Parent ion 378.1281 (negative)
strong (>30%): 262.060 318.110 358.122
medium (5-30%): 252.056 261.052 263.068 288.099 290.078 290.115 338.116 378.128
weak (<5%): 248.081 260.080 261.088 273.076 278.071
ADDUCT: [M-H]-
NEUTRAL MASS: 379.1368
CANDIDATE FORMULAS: C19H23FNO4P (+1.3 ppm), C18H19F2N3O4 (+2.7 ppm), C16H16F3N7O (-3.9 ppm); 55 CHNOPSFCl formulas within 5 ppm
FORMULA: C16H16F3N7O
PRECURSOR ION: C16H15F3N7O-
FRAGMENTS: 358.122 C16H14F2N7O-; 338.116 C16H13FN7O-; 318.110 C16H12N7O-; 290.115 C15H12N7-; 263.068 C13H7N6O-; 261.088 C14H9N6-
NEUTRAL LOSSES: FH (hydrogen fluoride) to 358.122
SMILES: n1cc(Nc2cc(NCC3CNCCO3)c(C(F)(F)F)cn2)ncc1C#N
INSTRUMENT: Orbitrap ID-X
COLLISION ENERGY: NCE 30
